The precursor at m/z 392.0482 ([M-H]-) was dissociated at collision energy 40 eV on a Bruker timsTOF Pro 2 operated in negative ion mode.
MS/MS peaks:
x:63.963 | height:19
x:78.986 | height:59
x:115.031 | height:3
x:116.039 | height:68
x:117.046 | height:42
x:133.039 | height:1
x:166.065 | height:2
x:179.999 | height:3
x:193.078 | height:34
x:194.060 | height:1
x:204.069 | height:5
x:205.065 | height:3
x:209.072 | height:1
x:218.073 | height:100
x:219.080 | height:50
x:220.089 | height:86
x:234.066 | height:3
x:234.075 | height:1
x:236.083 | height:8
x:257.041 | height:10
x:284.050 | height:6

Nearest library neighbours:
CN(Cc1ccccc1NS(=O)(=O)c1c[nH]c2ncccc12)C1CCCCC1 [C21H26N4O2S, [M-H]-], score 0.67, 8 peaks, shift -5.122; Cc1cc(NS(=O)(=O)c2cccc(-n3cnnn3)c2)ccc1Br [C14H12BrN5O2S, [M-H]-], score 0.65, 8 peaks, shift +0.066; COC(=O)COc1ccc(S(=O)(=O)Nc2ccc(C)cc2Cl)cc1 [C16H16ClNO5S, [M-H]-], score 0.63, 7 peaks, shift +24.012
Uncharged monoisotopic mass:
393.0565
What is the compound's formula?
C15H15N5O4S2
What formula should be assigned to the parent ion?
C15H14N5O4S2-
Key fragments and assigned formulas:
78.986 CH3O2S-; 63.963 O2S-
Anyone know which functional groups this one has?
sulfone; aniline nitrogen; sulfonamide; benzene ring
Structure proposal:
O=S(=O)(Nc1ccccc1CS(C)(=O)=O)c1cccc(-n2cnnn2)c1
Can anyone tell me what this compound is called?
N-[2-(methanesulfonylmethyl)phenyl]-3-(1H-1,2,3,4-tetrazol-1-yl)benzene-1-sulfonamide
